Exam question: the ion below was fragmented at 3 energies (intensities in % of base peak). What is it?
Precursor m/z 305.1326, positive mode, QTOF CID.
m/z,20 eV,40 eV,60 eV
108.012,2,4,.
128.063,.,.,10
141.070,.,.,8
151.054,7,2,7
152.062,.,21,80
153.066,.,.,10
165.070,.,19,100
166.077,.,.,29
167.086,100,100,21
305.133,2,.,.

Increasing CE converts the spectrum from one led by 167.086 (C13H11+) to one led by 165.070 (C13H9+).
{"adduct": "[M+H]+", "fragments": "167.086 C13H11+; 165.070 C13H9+; 152.062 C12H8+", "formula": "C16H20N2O2S", "name": "[({[1,1'-biphenyl]-3-yl}methyl)(methyl)sulfamoyl]dimethylamine", "smiles": "CN(C)S(=O)(=O)N(C)Cc1cccc(-c2ccccc2)c1"}
